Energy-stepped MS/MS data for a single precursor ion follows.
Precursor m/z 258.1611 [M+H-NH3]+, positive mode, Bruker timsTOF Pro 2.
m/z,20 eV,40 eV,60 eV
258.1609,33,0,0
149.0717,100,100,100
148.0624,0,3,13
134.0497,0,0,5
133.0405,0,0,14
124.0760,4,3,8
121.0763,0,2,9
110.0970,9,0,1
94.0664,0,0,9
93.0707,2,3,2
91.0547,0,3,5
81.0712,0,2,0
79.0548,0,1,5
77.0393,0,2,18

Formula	C15H22N4O
Smiles	Cc1cc(NC(=O)N2CC(N)C3(CCC3)C2)c(C)cn1
